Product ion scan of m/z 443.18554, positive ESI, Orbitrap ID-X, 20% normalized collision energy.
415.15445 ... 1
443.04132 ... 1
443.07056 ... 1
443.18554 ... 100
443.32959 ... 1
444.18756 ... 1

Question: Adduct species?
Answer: [M+H]+
Question: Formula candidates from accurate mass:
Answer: C17H30F3N4O2PS (+0.8 ppm), C21H26N6O3S (-1.0 ppm), C18H35O8PS (-1.7 ppm), C14H28F5N4O4P (+3.2 ppm); 100 CHNOPSFCl formulas within 5 ppm
Question: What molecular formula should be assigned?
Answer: C21H26N6O3S
